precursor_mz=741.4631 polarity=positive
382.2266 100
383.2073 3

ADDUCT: [2M+Na]+
NEUTRAL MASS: 359.2373
FORMULA: C21H30FN3O
RDBE: 8
INSTRUMENT: Bruker timsTOF Pro 2
COLLISION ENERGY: 20 eV
CCS: 286.2
